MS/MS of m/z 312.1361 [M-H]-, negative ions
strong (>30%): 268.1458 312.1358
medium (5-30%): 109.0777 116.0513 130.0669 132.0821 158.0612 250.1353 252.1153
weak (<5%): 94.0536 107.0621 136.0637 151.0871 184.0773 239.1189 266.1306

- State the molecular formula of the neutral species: C17H19N3O3
- Connectivity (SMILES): Cc1nn(C)c(C)c1C(=O)N1CC(CC(=O)O)c2ccccc21
- Compound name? 2-[1-(1,3,5-trimethyl-1H-pyrazole-4-carbonyl)-2,3-dihydro-1H-indol-3-yl]acetic acid
- MS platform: Bruker timsTOF Pro 2
- Which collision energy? stepped 20/40/60 eV
- CCS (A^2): 178.0
